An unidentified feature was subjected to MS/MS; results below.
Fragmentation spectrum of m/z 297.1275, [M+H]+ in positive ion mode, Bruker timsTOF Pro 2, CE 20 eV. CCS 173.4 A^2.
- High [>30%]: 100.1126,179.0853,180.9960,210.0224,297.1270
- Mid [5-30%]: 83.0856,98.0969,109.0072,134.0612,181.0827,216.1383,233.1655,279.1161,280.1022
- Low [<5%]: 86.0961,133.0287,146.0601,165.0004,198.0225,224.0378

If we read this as [M+H]+, the neutral should be 297.1275 - 1.0073 = 296.1202 Da.
Got 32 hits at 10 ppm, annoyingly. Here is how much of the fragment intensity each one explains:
C12H14F2N6O +1.7 ppm, 73%
C9H15F3N6O2 -2.1 ppm, 73%
C14H20N2O3S +2.6 ppm, 86%
C12H14F2N6O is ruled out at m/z 180.9960, a fragment that C14H20N2O3S explains as C8H5O3S+.
Looks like C14H20N2O3S is the answer: fragments fit, +2.6 ppm, RDBE 6.
So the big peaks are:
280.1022 C14H18NO3S+, loss of ammonia (H3N)
210.0224 C9H8NO3S+, loss of C5H13N
180.9960 C8H5O3S+, loss of C6H16N2
100.1126 C6H14N+, loss of C8H7NO3S
83.0856 C6H11+, loss of C8H10N2O3S
Taken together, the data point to CCCCC(CN)NS(=O)(=O)c1cc2ccccc2o1 (C14H20N2O3S).
